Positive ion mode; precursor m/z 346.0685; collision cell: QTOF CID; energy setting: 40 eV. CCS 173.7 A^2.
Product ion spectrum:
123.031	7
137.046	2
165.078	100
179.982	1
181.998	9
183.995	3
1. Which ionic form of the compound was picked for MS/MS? [M+H]+
2. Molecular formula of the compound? C13H11ClF3N5O
3. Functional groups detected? amide, pyridine, trifluoromethyl, aryl chloride
4. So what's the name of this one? 3-chloro-N-{5H,6H,7H,8H-[1,2,4]triazolo[4,3-a]pyridin-3-yl}-5-(trifluoromethyl)pyridine-2-carboxamide
5. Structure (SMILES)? O=C(Nc1nnc2n1CCCC2)c1ncc(C(F)(F)F)cc1Cl
